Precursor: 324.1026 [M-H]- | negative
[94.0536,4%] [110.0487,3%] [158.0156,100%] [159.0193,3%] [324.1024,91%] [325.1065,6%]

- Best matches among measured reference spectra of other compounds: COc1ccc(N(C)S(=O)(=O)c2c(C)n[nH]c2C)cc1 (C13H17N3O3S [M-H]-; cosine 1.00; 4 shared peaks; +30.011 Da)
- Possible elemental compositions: C14H19N3O4S (+0.8 ppm), C13H22F2NO2PS (+6.7 ppm), C16H17F2NO4 (-8.3 ppm); 56 CHNOPSFCl formulas within 10 ppm
- What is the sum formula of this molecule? C14H19N3O4S
- Annotation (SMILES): COc1ccc(N(C)S(=O)(=O)c2c(C)n[nH]c2C)c(OC)c1
- Instrument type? Bruker timsTOF Pro 2
- CE: 20 eV
- CCS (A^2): 169.7
